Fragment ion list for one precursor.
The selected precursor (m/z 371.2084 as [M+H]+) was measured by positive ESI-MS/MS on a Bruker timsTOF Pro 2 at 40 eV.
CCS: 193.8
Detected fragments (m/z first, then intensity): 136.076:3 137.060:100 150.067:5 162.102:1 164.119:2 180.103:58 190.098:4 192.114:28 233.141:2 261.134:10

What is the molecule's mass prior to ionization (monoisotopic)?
370.2005
Calculated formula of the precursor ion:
C20H27N4O3+
Which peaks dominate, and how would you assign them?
261.134 C13H17N4O2+, 192.114 C10H14N3O+, 180.103 C10H14NO2+, 150.067 C7H8N3O+, 137.060 C8H9O2+
m/z 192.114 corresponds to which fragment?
C10H14N3O+
Assign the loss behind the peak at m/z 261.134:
C7H10O
What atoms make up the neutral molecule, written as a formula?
C20H26N4O3
Count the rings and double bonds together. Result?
10
What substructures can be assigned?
amide; aniline nitrogen; morpholine; pyrrolidine; furan; pyrimidine
Structure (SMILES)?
CCc1cc(C)c(C(=O)N2CCOC(c3ccnc(N4CCCC4)n3)C2)o1
